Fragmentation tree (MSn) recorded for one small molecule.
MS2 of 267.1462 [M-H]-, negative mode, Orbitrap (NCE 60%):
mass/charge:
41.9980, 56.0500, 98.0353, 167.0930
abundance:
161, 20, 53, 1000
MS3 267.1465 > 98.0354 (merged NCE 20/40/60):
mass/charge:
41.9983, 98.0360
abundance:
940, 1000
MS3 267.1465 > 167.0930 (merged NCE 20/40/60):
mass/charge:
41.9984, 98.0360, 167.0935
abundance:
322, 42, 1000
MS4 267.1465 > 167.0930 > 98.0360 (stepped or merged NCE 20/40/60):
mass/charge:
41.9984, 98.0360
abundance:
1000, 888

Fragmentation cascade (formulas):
C12H19N4O3- -(C9H15NO2)-> C3H4N3O-
C12H19N4O3- -(C5H8O2)-> C7H11N4O- -(C4H7N)-> C3H4N3O-
Predicted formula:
C12H20N4O3
Assigned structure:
C1(c2n[nH]c(=O)[nH]2)CCCN(C(=O)OC(C)(C)C)C1
